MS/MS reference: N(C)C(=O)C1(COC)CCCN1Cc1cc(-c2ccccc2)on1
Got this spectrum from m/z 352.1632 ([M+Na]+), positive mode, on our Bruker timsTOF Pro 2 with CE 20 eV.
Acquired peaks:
114.092	33
153.099	3
153.101	7
185.129	75
223.076	3
352.165	100
